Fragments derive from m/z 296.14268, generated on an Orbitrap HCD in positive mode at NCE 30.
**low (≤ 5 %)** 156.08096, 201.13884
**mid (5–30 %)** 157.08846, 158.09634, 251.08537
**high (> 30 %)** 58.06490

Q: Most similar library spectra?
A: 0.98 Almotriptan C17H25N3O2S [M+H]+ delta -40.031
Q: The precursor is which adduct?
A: [M+H]+
Q: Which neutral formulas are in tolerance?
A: C14H21N3O2S (-0.2 ppm), C12H15F2N7 (-1.0 ppm), C13H23ClFNO3 (+1.2 ppm), C22H17N (-2.4 ppm), C11H22FN3O3S (-4.0 ppm); 10 CHNOPSFCl formulas within 5 ppm
Q: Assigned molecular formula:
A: C14H21N3O2S
Q: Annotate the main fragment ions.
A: 251.08537 C12H15N2O2S+, 201.13884 C13H17N2+, 158.09634 C11H12N+, 157.08846 C11H11N+, 58.06490 C3H8N+
Q: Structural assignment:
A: CNS(=O)(=O)Cc1ccc2[nH]cc(CCN(C)C)c2c1
Q: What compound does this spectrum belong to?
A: sumatriptan
